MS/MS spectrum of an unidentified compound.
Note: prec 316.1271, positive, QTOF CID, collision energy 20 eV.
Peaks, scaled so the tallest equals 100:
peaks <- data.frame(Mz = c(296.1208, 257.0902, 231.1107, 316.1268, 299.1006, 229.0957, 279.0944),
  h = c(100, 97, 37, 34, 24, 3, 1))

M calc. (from [M+H]+): 316.1271 - 1.0073 = 315.1198 Da
Of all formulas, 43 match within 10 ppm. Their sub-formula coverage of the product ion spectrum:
C9H22FN5O2S2 -0.2 ppm, 100%
C15H20F2NO2P -0.5 ppm, 100%
C14H16F3N3O2 +1.1 ppm, 100%
Coverage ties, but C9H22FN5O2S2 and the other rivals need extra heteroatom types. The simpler C14H16F3N3O2 is right (+1.1 ppm; RDBE 7).
Diagnostic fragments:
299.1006 C14H14F3N2O2+, loss of ammonia (H3N)
296.1208 C14H16F2N3O2+, loss of hydrogen fluoride (FH)
257.0902 C12H12F3N2O+, loss of C2H5NO
231.1107 C11H14F3N2+, loss of C3H3NO2
229.0957 C11H12F3N2+, loss of C3H5NO2
Substructure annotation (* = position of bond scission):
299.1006 *C(=O)CC(=O)N1CCN(c2ccc(C(F)(F)F)cc2)CC1
257.0902 *C(=O)N1CCN(c2ccc(C(F)(F)F)cc2)CC1
231.1107 *N1CCN(c2ccc(C(F)(F)F)cc2)CC1
229.0957 *N1CCN(c2ccc(C(F)(F)F)cc2)CC1
Result: 3-oxo-3-{4-[4-(trifluoromethyl)phenyl]piperazin-1-yl}propanamide | C14H16F3N3O2 | NC(=O)CC(=O)N1CCN(c2ccc(C(F)(F)F)cc2)CC1
